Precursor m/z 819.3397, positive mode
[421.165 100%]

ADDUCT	[2M+Na]+
FORMULA	C21H23FN4O3
PRECURSOR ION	C42H46F2N8NaO6+
INSTRUMENT	Bruker timsTOF Pro 2
COLLISION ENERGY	stepped 20/40/60 eV
CCS	269.8
